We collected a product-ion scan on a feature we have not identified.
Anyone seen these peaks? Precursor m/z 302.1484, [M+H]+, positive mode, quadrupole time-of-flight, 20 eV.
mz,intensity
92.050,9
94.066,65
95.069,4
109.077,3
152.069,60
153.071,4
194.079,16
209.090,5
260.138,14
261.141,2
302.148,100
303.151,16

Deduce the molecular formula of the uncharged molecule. C14H18F3N3O
Putative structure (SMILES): CC(=O)N1CC(NCc2cccnc2)CCC1C(F)(F)F
